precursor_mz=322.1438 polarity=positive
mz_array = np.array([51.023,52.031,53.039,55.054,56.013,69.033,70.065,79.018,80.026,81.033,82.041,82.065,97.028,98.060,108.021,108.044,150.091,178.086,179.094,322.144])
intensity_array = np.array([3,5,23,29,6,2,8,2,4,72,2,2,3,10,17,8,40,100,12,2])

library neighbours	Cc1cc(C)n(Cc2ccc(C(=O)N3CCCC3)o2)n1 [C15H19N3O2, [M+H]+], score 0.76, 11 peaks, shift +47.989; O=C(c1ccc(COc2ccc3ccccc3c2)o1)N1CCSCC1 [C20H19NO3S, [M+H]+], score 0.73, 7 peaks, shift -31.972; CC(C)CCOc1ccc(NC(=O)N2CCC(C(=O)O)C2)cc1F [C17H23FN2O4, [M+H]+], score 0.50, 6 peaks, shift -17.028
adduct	[M+H]+
neutral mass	321.1365
formula	C20H19NO3
precursor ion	C20H20NO3+
diagnostic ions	70.065 = pyrrolinium (proline/pyrrolidine immonium)
smiles	c1cccc2c(OCc3ccc(C(=O)N4CCCC4)o3)cccc12
instrument	Orbitrap ID-X, MSn scans merged into one pseudo-MS2
collision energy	merged NCE 15/20/40/60
